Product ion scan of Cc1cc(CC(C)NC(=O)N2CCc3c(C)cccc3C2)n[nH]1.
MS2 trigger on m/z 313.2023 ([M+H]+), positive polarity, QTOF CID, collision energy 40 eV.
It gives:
91.055: 5; 95.062: 18; 116.063: 3; 119.086: 27; 123.092: 100; 129.071: 4; 131.086: 37; 133.090: 3; 148.113: 82; 156.081: 16; 159.068: 2; 166.098: 14; 174.092: 11
